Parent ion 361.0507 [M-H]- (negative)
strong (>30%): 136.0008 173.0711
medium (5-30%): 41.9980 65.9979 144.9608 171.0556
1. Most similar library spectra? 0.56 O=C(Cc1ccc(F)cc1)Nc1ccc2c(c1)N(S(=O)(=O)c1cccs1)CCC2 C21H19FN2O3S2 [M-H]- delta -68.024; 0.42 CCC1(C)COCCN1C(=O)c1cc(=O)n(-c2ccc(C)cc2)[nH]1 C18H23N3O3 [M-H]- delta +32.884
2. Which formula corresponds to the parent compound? C18H16Cl2N2O2
3. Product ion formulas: 173.0711 C10H9N2O-; 171.0556 C10H7N2O-; 144.9608 C6H3Cl2-; 41.9980 CNO-
4. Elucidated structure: CC(=O)N1CCCc2ccc(NC(=O)c3ccc(Cl)cc3Cl)cc21
5. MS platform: Orbitrap ID-X
6. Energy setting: NCE 60%
